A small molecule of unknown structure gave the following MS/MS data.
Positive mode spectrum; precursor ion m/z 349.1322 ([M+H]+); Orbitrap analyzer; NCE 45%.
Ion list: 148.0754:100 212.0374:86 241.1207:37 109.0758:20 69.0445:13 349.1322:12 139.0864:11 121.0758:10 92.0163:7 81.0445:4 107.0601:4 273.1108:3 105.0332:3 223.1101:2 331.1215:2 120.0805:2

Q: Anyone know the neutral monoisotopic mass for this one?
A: 348.1256
Q: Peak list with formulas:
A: 212.0374 C9H10NO3S+; 148.0754 C9H10NO+; 109.0758 C6H9N2+
Q: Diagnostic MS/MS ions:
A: 105.0332 = benzoyl
Q: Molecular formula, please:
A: C16H20N4O3S
Q: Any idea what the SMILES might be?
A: c1cc(S(=O)(=O)N(C)C)ccc1C(=O)N1CC(Cn2ccnc2)C1
Q: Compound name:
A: 4-{3-[(1H-imidazol-1-yl)methyl]azetidine-1-carbonyl}-N,N-dimethylbenzene-1-sulfonamide
